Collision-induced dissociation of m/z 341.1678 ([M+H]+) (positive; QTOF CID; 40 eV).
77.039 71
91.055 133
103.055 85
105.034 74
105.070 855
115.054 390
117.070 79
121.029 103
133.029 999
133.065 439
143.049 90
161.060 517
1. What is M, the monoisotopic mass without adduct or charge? 340.1598
2. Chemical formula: C17H22F2N2O3
3. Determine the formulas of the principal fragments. 161.060 C10H9O2+; 133.065 C9H9O+; 133.029 C8H5O2+; 115.054 C9H7+; 105.070 C8H9+
4. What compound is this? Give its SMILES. C=CCOc1ccccc1C(=O)N1CCN(CC(F)(F)CO)CC1
